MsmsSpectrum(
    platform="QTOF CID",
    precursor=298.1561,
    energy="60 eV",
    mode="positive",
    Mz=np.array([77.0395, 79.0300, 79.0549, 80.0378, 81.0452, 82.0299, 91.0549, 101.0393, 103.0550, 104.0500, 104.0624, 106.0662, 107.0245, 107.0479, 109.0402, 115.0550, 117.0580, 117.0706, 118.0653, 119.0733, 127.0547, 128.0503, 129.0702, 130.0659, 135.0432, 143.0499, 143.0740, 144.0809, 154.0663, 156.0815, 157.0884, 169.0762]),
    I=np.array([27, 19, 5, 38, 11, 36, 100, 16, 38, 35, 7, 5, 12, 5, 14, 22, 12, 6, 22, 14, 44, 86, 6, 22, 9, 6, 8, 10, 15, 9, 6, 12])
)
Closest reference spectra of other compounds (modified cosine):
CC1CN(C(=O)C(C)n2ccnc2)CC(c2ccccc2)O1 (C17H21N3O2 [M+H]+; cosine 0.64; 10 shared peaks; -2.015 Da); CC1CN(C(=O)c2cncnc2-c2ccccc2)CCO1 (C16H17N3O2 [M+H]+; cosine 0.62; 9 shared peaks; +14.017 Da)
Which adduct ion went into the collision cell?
[M+H]+
MolecularFormula:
C17H19N3O2
Structure, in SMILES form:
CC1(C)COC(c2ccccc2)CN1C(=O)c1cncnc1
